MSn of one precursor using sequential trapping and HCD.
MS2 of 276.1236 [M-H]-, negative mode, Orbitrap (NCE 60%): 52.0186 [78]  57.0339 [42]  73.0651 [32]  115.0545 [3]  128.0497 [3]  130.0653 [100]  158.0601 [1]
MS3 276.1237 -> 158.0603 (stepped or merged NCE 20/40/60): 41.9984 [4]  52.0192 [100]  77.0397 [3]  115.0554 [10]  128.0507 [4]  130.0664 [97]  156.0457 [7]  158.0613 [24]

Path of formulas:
C15H18NO4- -(C5H10O3)-> C10H8NO-
FORMULA	C15H19NO4
SMILES	CC(C)(C)OC(=O)NC1(C(=O)O)CCc2ccccc21
